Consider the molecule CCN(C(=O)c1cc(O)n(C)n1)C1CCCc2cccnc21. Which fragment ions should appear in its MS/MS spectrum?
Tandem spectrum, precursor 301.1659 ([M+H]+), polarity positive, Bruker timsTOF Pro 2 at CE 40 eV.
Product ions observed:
* moz = 115.055; y = 0.02
* moz = 117.058; y = 0.30
* moz = 125.035; y = 0.74
* moz = 130.066; y = 0.09
* moz = 132.081; y = 1.00
